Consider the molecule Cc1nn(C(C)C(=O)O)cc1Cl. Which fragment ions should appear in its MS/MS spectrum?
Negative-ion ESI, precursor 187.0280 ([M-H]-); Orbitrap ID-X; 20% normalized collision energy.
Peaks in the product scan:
93.0342 17
102.0112 4
115.0065 34 C4H4ClN2-
143.0377 29 C6H8ClN2-
187.0276 100 C7H8ClN2O2-
